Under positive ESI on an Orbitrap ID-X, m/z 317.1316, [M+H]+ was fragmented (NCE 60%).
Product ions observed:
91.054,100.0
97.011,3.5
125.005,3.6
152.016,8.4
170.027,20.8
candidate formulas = C17H20N2O2S (-0.7 ppm), C14H18F2N2O4 (+2.7 ppm), C12H20F4N2OS (+3.4 ppm), C11H26Cl2N4S (-3.8 ppm); 25 CHNOPSFCl formulas within 5 ppm
formula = C17H20N2O2S
fragments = 170.027 C7H8NO2S+, 152.016 C7H6NOS+, 125.005 C6H5OS+, 91.054 C7H7+
smiles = CCOC(=O)c1c(N)sc2c1CCN(Cc1ccccc1)C2
name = Tinoridine
